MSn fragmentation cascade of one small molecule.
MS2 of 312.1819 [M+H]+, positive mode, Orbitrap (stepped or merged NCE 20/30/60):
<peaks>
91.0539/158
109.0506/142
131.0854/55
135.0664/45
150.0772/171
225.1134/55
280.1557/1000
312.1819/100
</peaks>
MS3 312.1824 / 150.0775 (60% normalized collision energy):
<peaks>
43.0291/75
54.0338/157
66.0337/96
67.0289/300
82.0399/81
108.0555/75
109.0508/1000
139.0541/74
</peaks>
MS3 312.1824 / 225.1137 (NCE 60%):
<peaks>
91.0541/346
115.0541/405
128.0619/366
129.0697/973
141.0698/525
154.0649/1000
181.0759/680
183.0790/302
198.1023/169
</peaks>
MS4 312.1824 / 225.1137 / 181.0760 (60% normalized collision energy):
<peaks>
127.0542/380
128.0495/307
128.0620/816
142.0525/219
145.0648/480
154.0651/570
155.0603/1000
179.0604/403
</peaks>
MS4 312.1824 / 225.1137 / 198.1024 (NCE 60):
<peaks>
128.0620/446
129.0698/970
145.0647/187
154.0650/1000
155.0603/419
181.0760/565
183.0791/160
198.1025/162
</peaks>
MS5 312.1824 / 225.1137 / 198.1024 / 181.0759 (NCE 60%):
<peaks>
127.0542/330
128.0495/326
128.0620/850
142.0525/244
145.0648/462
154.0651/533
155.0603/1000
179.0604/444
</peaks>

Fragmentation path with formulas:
C17H22N5O+, minus C11H14O gives C6H8N5+
FORMULA	C17H21N5O
SMILES	CCC(CNc1cc(C)nc2ncnn12)(OC)c1ccccc1
